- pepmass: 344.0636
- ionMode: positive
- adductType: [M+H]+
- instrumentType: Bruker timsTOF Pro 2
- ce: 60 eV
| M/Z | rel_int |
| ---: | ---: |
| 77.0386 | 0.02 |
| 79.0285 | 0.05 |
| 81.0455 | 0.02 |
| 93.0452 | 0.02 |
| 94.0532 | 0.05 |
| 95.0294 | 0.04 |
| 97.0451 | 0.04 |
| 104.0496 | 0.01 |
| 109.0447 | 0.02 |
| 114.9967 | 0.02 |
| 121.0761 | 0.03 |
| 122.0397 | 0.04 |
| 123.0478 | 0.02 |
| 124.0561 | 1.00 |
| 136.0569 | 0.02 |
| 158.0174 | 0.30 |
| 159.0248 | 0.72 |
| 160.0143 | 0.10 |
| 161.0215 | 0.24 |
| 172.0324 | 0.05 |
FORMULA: C14H15ClFN3O2S
SMILES: Cc1cc(F)cc(Cl)c1NS(=O)(=O)c1ccnn1C1CCC1
NAME: N-(2-chloro-4-fluoro-6-methylphenyl)-1-cyclobutyl-1H-pyrazole-5-sulfonamide
